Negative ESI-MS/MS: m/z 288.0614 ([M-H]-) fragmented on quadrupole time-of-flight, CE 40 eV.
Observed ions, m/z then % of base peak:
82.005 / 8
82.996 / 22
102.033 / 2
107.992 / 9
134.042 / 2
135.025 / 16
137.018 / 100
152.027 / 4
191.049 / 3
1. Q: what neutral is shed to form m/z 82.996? C10H8FN3O
2. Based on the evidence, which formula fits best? C14H12FN3OS
3. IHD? 10
4. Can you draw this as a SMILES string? c1cscc1CNc1nnc(Cc2ccc(F)cc2)o1
